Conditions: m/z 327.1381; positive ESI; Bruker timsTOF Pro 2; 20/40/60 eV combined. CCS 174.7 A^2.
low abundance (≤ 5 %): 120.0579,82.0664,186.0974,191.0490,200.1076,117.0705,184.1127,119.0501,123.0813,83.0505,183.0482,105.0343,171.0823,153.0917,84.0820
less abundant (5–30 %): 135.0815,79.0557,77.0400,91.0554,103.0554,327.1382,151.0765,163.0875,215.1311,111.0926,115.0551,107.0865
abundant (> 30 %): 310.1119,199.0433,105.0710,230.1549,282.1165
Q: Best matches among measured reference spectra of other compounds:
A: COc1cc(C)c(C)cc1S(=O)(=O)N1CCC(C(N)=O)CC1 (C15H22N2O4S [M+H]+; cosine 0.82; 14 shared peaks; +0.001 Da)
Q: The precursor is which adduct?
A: [M+H]+
Q: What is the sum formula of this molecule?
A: C15H22N2O4S
Q: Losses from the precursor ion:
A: H3N (ammonia) to 310.1119
Q: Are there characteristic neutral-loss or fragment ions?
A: 77.0400 = phenyl
Q: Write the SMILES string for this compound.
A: C1C(C(N)=O)C(C)CN1S(=O)(=O)c1cc(C)c(OC)c(C)c1
